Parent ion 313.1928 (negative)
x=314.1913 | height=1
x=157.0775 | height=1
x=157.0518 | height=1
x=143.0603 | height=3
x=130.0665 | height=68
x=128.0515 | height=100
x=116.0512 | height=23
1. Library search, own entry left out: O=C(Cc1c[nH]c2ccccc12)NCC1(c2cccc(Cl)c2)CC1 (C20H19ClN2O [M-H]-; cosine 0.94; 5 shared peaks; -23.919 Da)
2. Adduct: [M-H]-
3. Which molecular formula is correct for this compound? C19H26N2O2
4. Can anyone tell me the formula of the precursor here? C19H25N2O2-
5. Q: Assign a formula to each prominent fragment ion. 130.0665 C9H8N-; 128.0515 C9H6N-; 116.0512 C8H6N-
6. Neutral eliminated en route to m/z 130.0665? C10H17NO2
7. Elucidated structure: CC1(C)CCC(CCNC(=O)Cc2c[nH]c3ccccc23)OC1
8. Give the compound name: N-[2-(5,5-dimethyloxan-2-yl)ethyl]-2-(1H-indol-3-yl)acetamide
9. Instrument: Bruker timsTOF Pro 2
10. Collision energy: 60 eV
11. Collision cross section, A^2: 173.4
